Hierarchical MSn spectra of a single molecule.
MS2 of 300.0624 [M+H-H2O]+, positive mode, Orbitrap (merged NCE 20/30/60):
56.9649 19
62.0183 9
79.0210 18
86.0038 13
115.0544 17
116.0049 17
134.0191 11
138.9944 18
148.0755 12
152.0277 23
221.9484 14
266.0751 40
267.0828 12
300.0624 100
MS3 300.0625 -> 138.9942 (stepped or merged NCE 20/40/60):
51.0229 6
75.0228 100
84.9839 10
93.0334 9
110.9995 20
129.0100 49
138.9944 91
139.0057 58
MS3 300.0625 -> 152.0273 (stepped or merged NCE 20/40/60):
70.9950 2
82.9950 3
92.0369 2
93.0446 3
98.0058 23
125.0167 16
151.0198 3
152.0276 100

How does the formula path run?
C15H14N3S2+ -(C9H8S)-> C6H6N3S+
Formula	C15H15N3OS2
Smiles	OC(CNc1nc2cnccc2s1)(c1cccs1)C1CC1
